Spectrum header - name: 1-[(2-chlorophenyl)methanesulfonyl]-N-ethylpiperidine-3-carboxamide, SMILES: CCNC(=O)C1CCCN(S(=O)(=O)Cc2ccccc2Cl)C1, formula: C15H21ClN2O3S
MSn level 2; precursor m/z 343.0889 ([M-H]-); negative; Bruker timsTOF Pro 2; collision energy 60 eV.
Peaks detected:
mz, intensity [%], ion
63.963, 88, O2S-
81.035, 8, C5H5O-
86.062, 100, C4H8NO-
94.029, 11, C5H4NO-
124.009, 30, 
125.019, 15, 
126.090, 3, 
155.119, 94, C8H15N2O-
Ion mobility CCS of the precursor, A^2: 172.7
